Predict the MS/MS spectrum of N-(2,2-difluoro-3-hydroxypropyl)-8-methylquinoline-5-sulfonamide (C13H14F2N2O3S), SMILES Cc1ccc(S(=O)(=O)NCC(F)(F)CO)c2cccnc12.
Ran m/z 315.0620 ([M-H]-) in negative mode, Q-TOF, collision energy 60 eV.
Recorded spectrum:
158.061 (24), 157.077 (32), 142.067 (100, C10H8N-), 79.959 (2, O3S-), 78.974 (3), 77.966 (8, NO2S-), 63.963 (5, O2S-)
